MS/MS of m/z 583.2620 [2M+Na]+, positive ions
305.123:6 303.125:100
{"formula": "C13H20N4OS", "fragments": "303.125 C13H20N4NaOS+", "instrument": "Bruker timsTOF Pro 2", "collision_energy": "20 eV", "ccs": "238.7"}
